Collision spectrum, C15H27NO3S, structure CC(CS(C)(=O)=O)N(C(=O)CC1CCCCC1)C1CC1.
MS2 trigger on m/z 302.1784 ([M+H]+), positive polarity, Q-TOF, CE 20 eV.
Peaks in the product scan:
<pre>
97.1023 | 13
125.0969 | 15
178.0905 | 100
302.1792 | 2
</pre>
CCS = 169.4
